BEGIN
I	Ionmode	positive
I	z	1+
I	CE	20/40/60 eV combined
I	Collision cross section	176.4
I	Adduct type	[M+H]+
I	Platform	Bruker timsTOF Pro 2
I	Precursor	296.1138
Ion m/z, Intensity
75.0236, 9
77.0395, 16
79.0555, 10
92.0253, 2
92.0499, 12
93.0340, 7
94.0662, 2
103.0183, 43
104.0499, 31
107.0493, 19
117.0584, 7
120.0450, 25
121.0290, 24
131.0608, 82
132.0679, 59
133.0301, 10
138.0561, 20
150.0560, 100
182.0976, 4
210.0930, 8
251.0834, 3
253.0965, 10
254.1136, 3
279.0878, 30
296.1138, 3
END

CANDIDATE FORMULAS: C15H13N5O2 (-1.4 ppm), C8H18F4N3O2P (-2.6 ppm), C7H18ClN9S (-9.9 ppm); 28 CHNOPSFCl formulas within 10 ppm
FORMULA: C15H13N5O2
FRAGMENTS: 279.0878 C15H11N4O2+; 150.0560 C8H8NO2+; 120.0450 C7H6NO+; 104.0499 C7H6N+; 103.0183 C7H3O+
DIAGNOSTIC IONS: 77.0395 = phenyl
NAME: 4-[(1-phenyl-1H-1,2,3,4-tetrazol-5-yl)methoxy]benzamide
SMILES: NC(=O)c1ccc(OCc2nnnn2-c2ccccc2)cc1
